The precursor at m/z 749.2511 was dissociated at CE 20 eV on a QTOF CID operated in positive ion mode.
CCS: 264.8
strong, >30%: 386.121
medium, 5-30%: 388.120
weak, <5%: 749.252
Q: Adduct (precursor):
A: [2M+Na]+
Q: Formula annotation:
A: C19H22FNO3S
